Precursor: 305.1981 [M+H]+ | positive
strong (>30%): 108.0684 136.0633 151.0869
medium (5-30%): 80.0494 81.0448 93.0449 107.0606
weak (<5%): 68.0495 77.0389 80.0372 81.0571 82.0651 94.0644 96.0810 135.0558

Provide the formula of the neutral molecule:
C16H24N4O2
Formula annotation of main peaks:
151.0869 C8H11N2O+, 136.0633 C7H8N2O+, 108.0684 C6H8N2+, 107.0606 C6H7N2+, 96.0810 C6H10N+, 93.0449 C5H5N2+, 81.0448 C4H5N2+, 80.0494 C5H6N+
Compound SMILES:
Cc1noc(C)c1C(C)CNC(=O)c1cc(C(C)C)n(C)n1
Name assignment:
N-[2-(3,5-dimethyl-1,2-oxazol-4-yl)propyl]-1-methyl-5-(propan-2-yl)-1H-pyrazole-3-carboxamide
Instrument:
Bruker timsTOF Pro 2
CE:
60 eV
Collision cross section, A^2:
175.5
